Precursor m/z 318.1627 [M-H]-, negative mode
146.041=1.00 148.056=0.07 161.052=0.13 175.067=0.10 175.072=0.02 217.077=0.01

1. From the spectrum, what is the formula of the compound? C17H22FN3O2
2. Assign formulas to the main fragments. 175.067 C10H8FN2-, 161.052 C9H6FN2-, 146.041 C9H5FN-
3. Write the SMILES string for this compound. C1COCCN1CC(C)(O)CNc1ccnc2c(F)cccc12
4. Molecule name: 1-[(8-fluoroquinolin-4-yl)amino]-2-methyl-3-(morpholin-4-yl)propan-2-ol
5. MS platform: Bruker timsTOF Pro 2
6. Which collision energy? 40 eV
7. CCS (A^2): 177.6
